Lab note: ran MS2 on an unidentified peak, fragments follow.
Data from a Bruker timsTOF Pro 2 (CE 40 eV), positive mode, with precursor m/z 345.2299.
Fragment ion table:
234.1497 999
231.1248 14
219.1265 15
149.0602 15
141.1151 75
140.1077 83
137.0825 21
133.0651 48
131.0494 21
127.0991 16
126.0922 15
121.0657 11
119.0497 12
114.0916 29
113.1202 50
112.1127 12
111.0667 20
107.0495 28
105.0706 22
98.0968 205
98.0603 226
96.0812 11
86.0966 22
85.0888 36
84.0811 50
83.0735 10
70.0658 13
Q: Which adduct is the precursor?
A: [M+H]+
Q: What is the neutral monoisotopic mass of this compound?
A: 344.2212
Q: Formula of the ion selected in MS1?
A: C19H29N4O2+
Q: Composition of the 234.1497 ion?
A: C14H20NO2+
Q: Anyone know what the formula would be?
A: C19H28N4O2
Q: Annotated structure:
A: CC(C)n1ncnc1CN1CC(COc2ccccc2)OC(C)(C)C1
